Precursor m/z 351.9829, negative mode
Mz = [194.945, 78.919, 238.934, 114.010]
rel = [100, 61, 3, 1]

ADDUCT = [M-H]-
FORMULA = C14H12BrNO5
GROUPS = carboxylic acid, amide, benzene ring, morpholine, furan, aryl bromide
SMILES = O=C(O)C1COCCN1C(=O)c1cc2cccc(Br)c2o1
INSTRUMENT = Bruker timsTOF Pro 2
COLLISION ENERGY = 40 eV
CCS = 175.5
